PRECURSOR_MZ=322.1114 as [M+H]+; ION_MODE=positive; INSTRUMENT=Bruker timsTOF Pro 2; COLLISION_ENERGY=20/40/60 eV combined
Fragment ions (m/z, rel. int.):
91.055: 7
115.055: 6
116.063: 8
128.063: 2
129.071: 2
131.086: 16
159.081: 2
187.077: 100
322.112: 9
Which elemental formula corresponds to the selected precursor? C16H20NO4S+. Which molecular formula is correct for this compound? C16H19NO4S. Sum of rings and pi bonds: 8. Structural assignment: Cc1ccc(C)c2c(C)c(C(=O)N3CC(S(C)(=O)=O)C3)oc12.
